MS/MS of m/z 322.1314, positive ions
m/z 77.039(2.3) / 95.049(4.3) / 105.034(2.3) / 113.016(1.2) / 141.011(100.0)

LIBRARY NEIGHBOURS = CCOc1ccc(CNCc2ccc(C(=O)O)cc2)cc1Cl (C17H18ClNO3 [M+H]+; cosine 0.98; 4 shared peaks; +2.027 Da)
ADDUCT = [M+H]+
FORMULA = C16H20ClN3O2
PRECURSOR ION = C16H21ClN3O2+
SMILES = CC(C)C(NCc1cccc(O)c1Cl)c1nc(C2CC2)no1
INSTRUMENT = Orbitrap ID-X
COLLISION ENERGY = 60% (normalized)
